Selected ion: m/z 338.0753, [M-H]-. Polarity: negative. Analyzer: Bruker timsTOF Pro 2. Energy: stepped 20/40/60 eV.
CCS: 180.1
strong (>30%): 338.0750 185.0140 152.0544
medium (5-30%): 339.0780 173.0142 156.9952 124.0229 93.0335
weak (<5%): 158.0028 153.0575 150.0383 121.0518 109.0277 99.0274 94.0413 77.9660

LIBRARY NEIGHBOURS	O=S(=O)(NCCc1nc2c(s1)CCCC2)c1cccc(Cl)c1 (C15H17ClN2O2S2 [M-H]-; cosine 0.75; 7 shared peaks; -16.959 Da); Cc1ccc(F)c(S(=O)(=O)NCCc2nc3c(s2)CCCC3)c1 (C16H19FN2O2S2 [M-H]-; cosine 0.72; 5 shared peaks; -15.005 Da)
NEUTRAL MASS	339.0824
CANDIDATE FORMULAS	C20H15ClFNO (-0.1 ppm), C13H17N5O2S2 (+0.6 ppm), C11H21Cl2F2NO4 (+3.0 ppm), C9H14F5N3O5 (-8.2 ppm), C14H7F2N9 (+9.8 ppm); 90 CHNOPSFCl formulas within 10 ppm
FORMULA	C13H17N5O2S2
NAME	2-amino-N-[2-(4,5,6,7-tetrahydro-1,3-benzothiazol-2-yl)ethyl]pyrimidine-5-sulfonamide
SMILES	Nc1ncc(S(=O)(=O)NCCc2nc3c(s2)CCCC3)cn1
